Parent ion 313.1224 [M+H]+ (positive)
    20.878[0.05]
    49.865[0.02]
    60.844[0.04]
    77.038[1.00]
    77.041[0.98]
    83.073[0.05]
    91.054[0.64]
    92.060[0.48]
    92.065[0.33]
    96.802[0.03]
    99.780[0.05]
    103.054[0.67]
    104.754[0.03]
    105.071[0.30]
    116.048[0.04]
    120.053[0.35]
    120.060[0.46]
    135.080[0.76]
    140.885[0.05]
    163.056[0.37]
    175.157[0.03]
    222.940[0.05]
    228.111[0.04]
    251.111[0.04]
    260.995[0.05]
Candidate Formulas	C11H21FN2O5S (-1.3 ppm), C14H20N2O4S (+2.4 ppm), C12H23ClFN2O2P (-5.9 ppm); 49 CHNOPSFCl formulas within 10 ppm
Formula	C14H20N2O4S
Precursor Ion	C14H21N2O4S+
Fragments	135.080 C9H11O+, 77.041 C3H9S+, 77.038 C6H5+
Groups	sulfone, methoxy, urea, benzene ring
Smiles	COc1cc(C)cc(CNC(=O)N2CCS(=O)(=O)CC2)c1
Instrument	Bruker timsTOF Pro 2
Collision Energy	60 eV
Ccs	245.0
